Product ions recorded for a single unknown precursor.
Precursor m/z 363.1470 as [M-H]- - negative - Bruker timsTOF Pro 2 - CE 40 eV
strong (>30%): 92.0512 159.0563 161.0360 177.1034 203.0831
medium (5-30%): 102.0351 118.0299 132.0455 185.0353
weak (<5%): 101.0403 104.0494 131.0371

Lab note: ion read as [M-H]-, so M = 363.1470 + 1.0073 = 364.1543 Da.
83 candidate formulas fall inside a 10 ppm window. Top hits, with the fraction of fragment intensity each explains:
C13H20N10OS +0.1 ppm, 100%
C17H21FN4O4 -1.1 ppm, 100%
C20H20N4O3 +2.0 ppm, 100%
C18H25N2O4P -2.5 ppm, 100%
Candidate C20H20N4O3 preferred (+2.0 ppm, RDBE 13); candidates such as C13H20N10OS achieve the same coverage only with more heteroatom kinds.
Diagnostic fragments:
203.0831 C11H11N2O2-, loss of C9H8N2O
185.0353 C10H5N2O2-, loss of C10H14N2O
177.1034 C10H13N2O-, loss of C10H6N2O2
161.0360 C8H5N2O2-, loss of C12H14N2O
159.0563 C9H7N2O-, loss of C11H12N2O2
102.0351 C7H4N-, loss of C13H15N3O3
92.0512 C6H6N-, loss of C14H13N3O3
Fragment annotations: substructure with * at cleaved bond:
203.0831 *C(=O)Nc1ccccc1C(=O)NCCC
185.0353 *C(=O)Cc1n[nH]c(=O)c2ccccc12
177.1034 *Nc1ccccc1C(=O)NCCC
161.0360 *NC(=O)c1ccccc1NC(*)=O
Here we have 2-[2-(4-oxo-3,4-dihydrophthalazin-1-yl)acetamido]-N-propylbenzamide, C20H20N4O3, whose SMILES is CCCNC(=O)c1ccccc1NC(=O)Cc1n[nH]c(=O)c2ccccc12.
